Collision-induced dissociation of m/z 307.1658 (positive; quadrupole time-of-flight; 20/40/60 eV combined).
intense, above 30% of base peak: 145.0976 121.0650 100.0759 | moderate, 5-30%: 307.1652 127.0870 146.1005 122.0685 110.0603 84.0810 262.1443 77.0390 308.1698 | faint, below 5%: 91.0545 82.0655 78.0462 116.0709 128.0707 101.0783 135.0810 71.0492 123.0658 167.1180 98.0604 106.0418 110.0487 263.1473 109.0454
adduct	[M+H]+
neutral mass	306.1580
candidate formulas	C16H22N2O4 (+1.8 ppm), C10H23N6O3P (+5.2 ppm), C15H25F2O2P (+8.2 ppm), C14H21F3N2O2 (+9.8 ppm); 25 CHNOPSFCl formulas within 10 ppm
formula	C16H22N2O4
diagnostic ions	121.0650 = methoxybenzyl, 91.0545 = benzyl/tropylium, 84.0810 = tetrahydropyridinium (piperidine type), 77.0390 = phenyl
groups	amide; alcohol; methoxy; benzene ring; piperidine
smiles	O=C(CCc1ccc(OC)cc1)N1CCCC(O)(C(N)=O)C1
